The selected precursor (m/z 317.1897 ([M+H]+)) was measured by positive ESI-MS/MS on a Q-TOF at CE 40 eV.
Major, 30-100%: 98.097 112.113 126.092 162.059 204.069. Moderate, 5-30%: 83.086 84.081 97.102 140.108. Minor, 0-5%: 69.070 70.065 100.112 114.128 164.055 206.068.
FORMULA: C15H28N2O3S
DIAGNOSTIC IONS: 84.081 = tetrahydropyridinium (piperidine type)
GROUPS: amide; sulfonamide; piperidine
SMILES: C1CC(C)CN(C(=O)CS(=O)(=O)NC2CCC(C)CC2)C1
